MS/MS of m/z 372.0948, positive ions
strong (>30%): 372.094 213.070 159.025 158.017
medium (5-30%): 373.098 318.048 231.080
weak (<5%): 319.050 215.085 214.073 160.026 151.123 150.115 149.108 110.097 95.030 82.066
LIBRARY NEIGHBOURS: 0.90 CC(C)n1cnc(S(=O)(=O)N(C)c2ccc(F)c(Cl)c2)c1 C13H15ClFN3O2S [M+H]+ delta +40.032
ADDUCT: [M+H]+
FORMULA: C16H19ClFN3O2S
PRECURSOR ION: C16H20ClFN3O2S+
FRAGMENTS: 318.048 C12H14ClFN3O2S+, 213.070 C9H13N2O2S+, 158.017 C7H6ClFN+, 149.108 C9H13N2+
GROUPS: aniline nitrogen, sulfonamide, benzene ring, imidazole, aryl fluoride, aryl chloride
SMILES: CCc1nc(S(=O)(=O)N(C)c2ccc(F)cc2Cl)cn1CC1CC1
INSTRUMENT: Bruker timsTOF Pro 2
COLLISION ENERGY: 20/40/60 eV combined
CCS: 180.6
